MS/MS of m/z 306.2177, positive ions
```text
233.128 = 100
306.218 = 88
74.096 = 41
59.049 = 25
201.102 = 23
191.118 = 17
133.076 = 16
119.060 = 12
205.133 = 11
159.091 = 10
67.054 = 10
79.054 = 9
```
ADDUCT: [M+H]+
NEUTRAL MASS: 305.2103
CANDIDATE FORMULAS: C17H27N3O2 (+0.3 ppm), C10H27N9S (-1.9 ppm), C12H28ClN7 (+3.1 ppm), C14H28FN3O3 (-3.4 ppm)
FORMULA: C17H27N3O2
PRECURSOR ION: C17H28N3O2+
NAME: N,N-diethyl-1-[1-(2-methoxyethyl)-1H-pyrazol-5-yl]bicyclo[2.1.1]hexane-5-carboxamide
SMILES: CCN(CC)C(=O)C1C2CCC1(c1ccnn1CCOC)C2
INSTRUMENT: Orbitrap ID-X
COLLISION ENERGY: NCE 20/30/60 merged
